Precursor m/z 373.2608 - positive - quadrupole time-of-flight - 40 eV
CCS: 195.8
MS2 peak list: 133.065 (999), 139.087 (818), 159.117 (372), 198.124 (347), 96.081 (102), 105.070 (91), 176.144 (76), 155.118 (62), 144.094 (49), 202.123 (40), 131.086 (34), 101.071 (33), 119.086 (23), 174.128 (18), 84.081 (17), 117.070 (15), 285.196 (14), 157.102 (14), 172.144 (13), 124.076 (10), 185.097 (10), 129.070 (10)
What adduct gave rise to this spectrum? [M+H]+
Give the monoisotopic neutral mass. 372.2525
Write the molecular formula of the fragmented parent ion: C21H33N4O2+
Main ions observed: 198.124 C9H16N3O2+, 176.144 C12H18N+, 159.117 C12H15+, 155.118 C8H15N2O+, 144.094 C11H12+, 139.087 C7H11N2O+, 105.070 C8H9+, 96.081 C6H10N+
Which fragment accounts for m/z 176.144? C12H18N+
Lost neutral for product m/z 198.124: C12H17N
Elemental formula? C21H32N4O2
Unsaturation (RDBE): 8
What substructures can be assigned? amide, tertiary amine, urea, benzene ring, piperidine, pyrrolidine
Report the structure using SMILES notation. CNC(=O)CN1CCC(NC(=O)N2CCCC2c2cccc(C)c2C)CC1
Any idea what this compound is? 2-(2,3-dimethylphenyl)-N-{1-[(methylcarbamoyl)methyl]piperidin-4-yl}pyrrolidine-1-carboxamide
